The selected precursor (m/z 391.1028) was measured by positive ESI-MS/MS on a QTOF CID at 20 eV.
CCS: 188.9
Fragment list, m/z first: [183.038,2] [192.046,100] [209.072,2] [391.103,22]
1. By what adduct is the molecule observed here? [M+H]+
2. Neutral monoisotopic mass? 390.0947
3. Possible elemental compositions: C20H17ClF2N2O2 (+2.2 ppm), C15H22F4O3S2 (+2.2 ppm), C8H19F5N6O2S2 (+6.2 ppm), C19H25Cl2FOS (-8.2 ppm); 179 CHNOPSFCl formulas within 10 ppm
4. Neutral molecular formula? C20H17ClF2N2O2
5. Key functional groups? amide, lactam, benzene ring, aryl fluoride, aryl chloride
6. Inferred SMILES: O=C1CCc2cc(C(=O)NCC3(c4ccc(F)cc4Cl)CC3)c(F)cc2N1
